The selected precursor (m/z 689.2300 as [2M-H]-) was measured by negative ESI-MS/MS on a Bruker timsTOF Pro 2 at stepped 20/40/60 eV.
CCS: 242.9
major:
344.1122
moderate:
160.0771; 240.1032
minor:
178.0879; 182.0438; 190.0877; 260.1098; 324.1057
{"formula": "C16H18F3NO4", "fragments": "240.1032 C15H14NO2-, 182.0438 C6H7F3NO2-, 160.0771 C10H10NO-", "smiles": "COc1cccc(CCC(=O)N2CC(C(=O)O)C(C(F)(F)F)C2)c1", "name": "(3S,4S)-1-[3-(3-methoxyphenyl)propanoyl]-4-(trifluoromethyl)pyrrolidine-3-carboxylic acid"}
